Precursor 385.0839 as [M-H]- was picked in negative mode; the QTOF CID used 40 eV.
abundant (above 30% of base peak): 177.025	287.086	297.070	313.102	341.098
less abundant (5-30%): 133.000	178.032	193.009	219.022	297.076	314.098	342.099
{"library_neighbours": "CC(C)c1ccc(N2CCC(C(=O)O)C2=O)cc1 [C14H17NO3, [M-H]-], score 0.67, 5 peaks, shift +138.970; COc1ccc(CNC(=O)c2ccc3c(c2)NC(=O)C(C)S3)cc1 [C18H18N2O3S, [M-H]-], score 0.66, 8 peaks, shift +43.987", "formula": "C19H18N2O5S", "rdbe": "12", "smiles": "COc1ccc(CNC(=O)c2ccc3c(c2)NC(=O)C(C)S3)cc1C(=O)O"}
